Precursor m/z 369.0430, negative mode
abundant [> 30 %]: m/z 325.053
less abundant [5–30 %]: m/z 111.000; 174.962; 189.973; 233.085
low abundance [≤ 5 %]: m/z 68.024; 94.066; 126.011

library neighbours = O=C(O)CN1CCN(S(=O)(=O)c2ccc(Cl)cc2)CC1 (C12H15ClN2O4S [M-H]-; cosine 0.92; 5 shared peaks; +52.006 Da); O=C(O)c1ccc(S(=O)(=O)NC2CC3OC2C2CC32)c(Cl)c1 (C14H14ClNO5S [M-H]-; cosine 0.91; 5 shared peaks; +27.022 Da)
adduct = [M-H]-
neutral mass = 370.0503
formula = C14H15ClN4O4S
fragments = 325.053 C13H14ClN4O2S-; 189.973 C6H5ClNO2S-; 174.962 C6H4ClO2S-; 111.000 C6H4Cl-
smiles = S(=O)(=O)(c1cc(Cl)ccc1C(=O)O)N1CCCC(n2ccnn2)C1
instrument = Bruker timsTOF Pro 2
collision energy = 20/40/60 eV combined
ccs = 175.7
